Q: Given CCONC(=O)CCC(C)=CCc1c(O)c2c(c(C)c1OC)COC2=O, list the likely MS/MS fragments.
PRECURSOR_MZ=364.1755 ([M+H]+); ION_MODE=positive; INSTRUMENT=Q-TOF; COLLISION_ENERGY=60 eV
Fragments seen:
mz,intensity,formula
77.0390,8,C6H5+
91.0549,27,C7H7+
103.0549,36,C8H7+
117.0343,3,C8H5O+
131.0501,10,C9H7O+
149.0602,3,C9H9O2+
159.0448,100,C10H7O2+
177.0551,3,C10H9O3+
179.0714,4,C10H11O3+
207.0659,10,C11H11O4+
CCS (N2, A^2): 182.4
